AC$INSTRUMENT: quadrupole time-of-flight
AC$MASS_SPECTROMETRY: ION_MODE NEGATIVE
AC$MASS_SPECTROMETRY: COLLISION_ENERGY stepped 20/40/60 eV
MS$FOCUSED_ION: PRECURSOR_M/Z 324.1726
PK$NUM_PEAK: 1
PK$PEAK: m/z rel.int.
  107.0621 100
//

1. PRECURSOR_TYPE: [M-H]-
2. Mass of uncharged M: 325.1790
3. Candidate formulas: C16H24FN3O3 (-0.9 ppm), C19H23N3O2 (+2.6 ppm), C11H27N5O4S (+4.6 ppm), C14H24ClN7 (+5.2 ppm), C14H23F4N3O (+6.6 ppm); 28 CHNOPSFCl formulas within 10 ppm
4. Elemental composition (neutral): C19H23N3O2
5. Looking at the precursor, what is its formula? C19H22N3O2-
6. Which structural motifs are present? urea, benzene ring, pyridine
7. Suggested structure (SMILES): Cc1cnccc1NC(=O)NCc1ccccc1OC1CCCC1
